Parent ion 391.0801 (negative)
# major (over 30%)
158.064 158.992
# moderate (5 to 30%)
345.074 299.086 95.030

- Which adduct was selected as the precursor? [M+HCOO]-
- Neutral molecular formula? C14H19FN2O3S2
- Key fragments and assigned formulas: 345.074 C14H18FN2O3S2-; 158.992 C6H4FO2S-; 158.064 C7H12NOS-
- Losses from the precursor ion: CH2O2 (formic acid from the adduct) to 345.074
- Assigned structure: c1ccc(S(=O)(=O)N2CSCC2C(=O)NC(C)(C)C)cc1F
- Instrument: Bruker timsTOF Pro 2
- Energy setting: 20/40/60 eV combined
- Collision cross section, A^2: 181.0
